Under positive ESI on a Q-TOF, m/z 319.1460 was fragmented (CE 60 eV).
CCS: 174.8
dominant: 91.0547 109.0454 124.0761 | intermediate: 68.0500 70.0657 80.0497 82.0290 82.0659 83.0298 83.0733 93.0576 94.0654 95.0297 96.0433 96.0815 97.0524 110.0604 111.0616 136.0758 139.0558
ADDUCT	[M+H]+
CANDIDATE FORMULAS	C11H25Cl2FN4O (-0.7 ppm), C17H19FN2O3 (+2.4 ppm), C12H22N4O4S (+8.0 ppm); 47 CHNOPSFCl formulas within 10 ppm
FORMULA	C17H19FN2O3
DIAGNOSTIC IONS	109.0454 = fluorobenzyl, 70.0657 = pyrrolinium (proline/pyrrolidine immonium)
SMILES	Cc1ccc(F)c(OCC(=O)N2CCCC2c2cc(C)no2)c1
NAME	2-(2-fluoro-5-methylphenoxy)-1-[2-(3-methyl-1,2-oxazol-5-yl)pyrrolidin-1-yl]ethan-1-one
